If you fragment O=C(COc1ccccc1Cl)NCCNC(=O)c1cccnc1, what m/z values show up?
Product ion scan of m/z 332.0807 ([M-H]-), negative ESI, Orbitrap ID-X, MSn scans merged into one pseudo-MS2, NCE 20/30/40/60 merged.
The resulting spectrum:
mz,intensity
41.9983,6
51.0239,3
78.0350,90
90.0349,16
122.0243,100
126.0115,66
126.9953,92
136.0399,22
184.0166,22
231.0320,2
274.0749,30
332.0794,8
